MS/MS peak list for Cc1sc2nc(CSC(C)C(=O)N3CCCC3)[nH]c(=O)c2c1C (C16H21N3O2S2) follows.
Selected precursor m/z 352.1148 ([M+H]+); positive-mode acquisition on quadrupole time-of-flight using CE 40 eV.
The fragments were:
++ 5–30 %:
130.0689 158.0642 166.0327 178.0323 253.0463
+++ > 30 %:
193.0433 195.0593 225.0156
Collision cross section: 181.7
